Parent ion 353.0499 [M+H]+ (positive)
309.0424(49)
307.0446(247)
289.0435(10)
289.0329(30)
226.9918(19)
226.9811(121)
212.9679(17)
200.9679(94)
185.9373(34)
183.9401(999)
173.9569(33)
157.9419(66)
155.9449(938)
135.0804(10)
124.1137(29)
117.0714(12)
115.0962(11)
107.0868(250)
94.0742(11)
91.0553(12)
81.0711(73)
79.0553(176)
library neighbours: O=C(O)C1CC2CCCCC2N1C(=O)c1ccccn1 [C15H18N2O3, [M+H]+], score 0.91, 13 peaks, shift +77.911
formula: C15H17BrN2O3
precursor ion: C15H18BrN2O3+
fragments: 307.0446 C14H16BrN2O+, 183.9401 C6H3BrNO+, 155.9449 C5H3BrN+, 107.0868 C8H11+, 79.0553 C6H7+
groups: carboxylic acid, amide, pyridine, pyrrolidine, aryl bromide
smiles: O=C(O)C1CC2CCCCC2N1C(=O)c1ccc(Br)cn1
instrument: Bruker timsTOF Pro 2
collision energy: 40 eV
ccs: 246.8
